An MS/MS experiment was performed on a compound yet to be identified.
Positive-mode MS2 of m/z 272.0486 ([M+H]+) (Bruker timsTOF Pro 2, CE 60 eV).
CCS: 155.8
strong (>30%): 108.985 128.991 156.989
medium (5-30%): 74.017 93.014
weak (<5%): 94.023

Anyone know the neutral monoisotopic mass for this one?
271.0411
Main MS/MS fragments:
128.991 C6H3ClF+, 94.023 C6H3F+, 93.014 C6H2F+
Label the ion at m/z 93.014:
C6H2F+
Best-fit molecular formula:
C12H11ClFNO3
Unsaturation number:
7
Can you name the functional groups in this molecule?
carboxylic acid; amide; benzene ring; pyrrolidine; aryl fluoride; aryl chloride
SMILES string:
O=C(O)C1CCN(C(=O)c2ccc(Cl)cc2F)C1
Which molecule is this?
1-(4-chloro-2-fluorobenzoyl)pyrrolidine-3-carboxylic acid
